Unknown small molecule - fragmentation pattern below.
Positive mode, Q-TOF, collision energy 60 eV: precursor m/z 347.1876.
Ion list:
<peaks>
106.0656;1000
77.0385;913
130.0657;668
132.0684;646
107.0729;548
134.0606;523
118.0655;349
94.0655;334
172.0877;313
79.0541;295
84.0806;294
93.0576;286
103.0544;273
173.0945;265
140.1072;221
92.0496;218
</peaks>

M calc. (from [M+H]+): 347.1876 - 1.0073 = 346.1803 Da
Mass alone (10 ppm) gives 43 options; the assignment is C21H22N4O, error +2.8 ppm, RDBE 13.
How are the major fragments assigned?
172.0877 C10H10N3+, loss of C11H13NO
134.0606 C8H8NO+, loss of C13H15N3
132.0684 C8H8N2+, loss of C13H15N2O
118.0655 C8H8N+, loss of C13H15N3O
107.0729 C7H9N+, loss of C14H14N3O
106.0656 C7H8N+, loss of C14H15N3O
94.0655 C6H8N+, loss of C15H15N3O
79.0541 C6H7+, loss of C15H16N4O
77.0385 C6H5+, loss of C15H18N4O; phenyl
Fragment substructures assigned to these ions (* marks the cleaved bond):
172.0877 *Nc1c(C)c(*)nn1-c1ccccc1
134.0606 *C(=O)Cc1ccc(C)nc1
107.0729 *Cc1ccc(C)nc1
106.0656 *Cc1ccc(C)nc1
The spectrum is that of N-(3-cyclopropyl-4-methyl-1-phenyl-1H-pyrazol-5-yl)-2-(6-methylpyridin-3-yl)acetamide, C21H22N4O, SMILES Cc1ccc(CC(=O)Nc2c(C)c(C3CC3)nn2-c2ccccc2)cn1.
